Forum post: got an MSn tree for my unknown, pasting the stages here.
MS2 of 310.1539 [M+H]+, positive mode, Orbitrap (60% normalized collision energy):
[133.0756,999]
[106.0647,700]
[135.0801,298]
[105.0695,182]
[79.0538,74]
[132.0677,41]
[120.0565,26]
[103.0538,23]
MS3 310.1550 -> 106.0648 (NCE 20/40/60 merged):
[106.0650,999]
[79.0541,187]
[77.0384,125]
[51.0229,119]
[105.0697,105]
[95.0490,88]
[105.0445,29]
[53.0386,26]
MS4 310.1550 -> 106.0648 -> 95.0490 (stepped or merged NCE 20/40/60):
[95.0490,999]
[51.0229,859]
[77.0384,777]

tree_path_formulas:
C18H20N3O2+ -(C11H12N2O2)-> C7H8N+
1. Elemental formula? C18H19N3O2
2. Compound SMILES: COc1cccc(CCNC(=O)Nc2c[nH]c3ccccc23)c1
